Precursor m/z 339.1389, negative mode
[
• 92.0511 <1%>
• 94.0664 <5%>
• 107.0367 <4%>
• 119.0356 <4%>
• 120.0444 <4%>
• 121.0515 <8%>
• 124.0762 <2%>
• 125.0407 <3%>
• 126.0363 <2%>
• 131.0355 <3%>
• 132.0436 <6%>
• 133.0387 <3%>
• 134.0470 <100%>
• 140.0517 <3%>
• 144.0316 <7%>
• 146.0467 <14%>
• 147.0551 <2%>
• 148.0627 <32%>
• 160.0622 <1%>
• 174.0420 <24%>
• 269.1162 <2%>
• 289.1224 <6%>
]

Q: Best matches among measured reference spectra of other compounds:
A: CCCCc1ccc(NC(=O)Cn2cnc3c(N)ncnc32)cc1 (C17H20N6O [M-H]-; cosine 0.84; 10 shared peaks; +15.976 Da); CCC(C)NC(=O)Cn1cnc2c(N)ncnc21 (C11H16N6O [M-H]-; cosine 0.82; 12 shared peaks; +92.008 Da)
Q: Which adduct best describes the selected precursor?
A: [M-H]-
Q: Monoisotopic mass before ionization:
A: 340.1459
Q: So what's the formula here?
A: C14H18F2N6O2
Q: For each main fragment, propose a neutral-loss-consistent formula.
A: 289.1224 C13H14FN6O-, 174.0420 C7H4N5O-, 148.0627 C6H6N5-, 146.0467 C6H4N5-, 144.0316 C6H2N5-, 134.0470 C5H4N5-, 121.0515 C5H5N4-, 94.0664 C6H8N-
Q: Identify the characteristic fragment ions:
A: 134.0470 = deprotonated adenine
Q: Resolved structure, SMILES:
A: Nc1ncnc2c1ncn2CC(=O)NC(CCO)C1CC(F)(F)C1
Q: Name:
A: 2-(6-amino-9H-purin-9-yl)-N-[1-(3,3-difluorocyclobutyl)-3-hydroxypropyl]acetamide
Q: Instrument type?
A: Bruker timsTOF Pro 2
Q: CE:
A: 40 eV
Q: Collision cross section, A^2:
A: 177.2
